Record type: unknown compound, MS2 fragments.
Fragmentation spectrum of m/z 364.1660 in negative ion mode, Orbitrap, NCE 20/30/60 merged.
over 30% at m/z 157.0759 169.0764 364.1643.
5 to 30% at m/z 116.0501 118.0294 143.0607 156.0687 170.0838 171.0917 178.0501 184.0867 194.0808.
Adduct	[M-H]-
Formula	C21H23N3O3
Smiles	COC(=O)c1cc(CNC(C)c2ncc(-c3ccccc3)[nH]2)ccc1OC
